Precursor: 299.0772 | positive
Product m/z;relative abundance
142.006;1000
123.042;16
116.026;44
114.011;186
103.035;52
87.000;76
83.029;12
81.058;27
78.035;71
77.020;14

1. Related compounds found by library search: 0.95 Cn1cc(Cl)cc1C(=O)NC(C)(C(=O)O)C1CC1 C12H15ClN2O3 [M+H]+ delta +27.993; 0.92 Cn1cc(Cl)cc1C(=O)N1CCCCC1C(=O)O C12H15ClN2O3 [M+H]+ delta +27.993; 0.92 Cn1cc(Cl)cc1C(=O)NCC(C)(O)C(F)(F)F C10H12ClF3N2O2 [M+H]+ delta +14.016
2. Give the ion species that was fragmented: [M+H]+
3. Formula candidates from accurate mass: C11H14ClF3N2O2 (+1.1 ppm), C15H6N8 (-5.4 ppm), C8H15ClN4O6 (+6.4 ppm); 50 CHNOPSFCl formulas within 10 ppm
4. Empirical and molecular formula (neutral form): C11H14ClF3N2O2
5. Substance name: 4-chloro-1-methyl-N-(1,1,1-trifluoro-2-hydroxypentan-3-yl)-1H-pyrrole-2-carboxamide
6. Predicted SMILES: CCC(NC(=O)c1cc(Cl)cn1C)C(O)C(F)(F)F
7. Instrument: Bruker timsTOF Pro 2
8. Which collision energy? 40 eV
9. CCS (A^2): 159.9
